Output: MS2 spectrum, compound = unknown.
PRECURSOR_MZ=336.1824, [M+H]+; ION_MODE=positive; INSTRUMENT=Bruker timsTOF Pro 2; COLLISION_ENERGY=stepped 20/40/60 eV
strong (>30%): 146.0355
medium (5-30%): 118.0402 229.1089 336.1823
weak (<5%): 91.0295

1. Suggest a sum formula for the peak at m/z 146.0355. C7H4N3O+
2. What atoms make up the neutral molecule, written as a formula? C19H21N5O
3. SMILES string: N1(C(=O)c2cnn3ccncc23)CCC(N(C)c2ccccc2)CC1
